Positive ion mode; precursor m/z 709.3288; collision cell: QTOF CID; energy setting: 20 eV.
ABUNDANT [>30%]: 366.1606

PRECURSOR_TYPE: [2M+Na]+. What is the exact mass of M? 343.1696. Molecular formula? C19H22FN3O2.
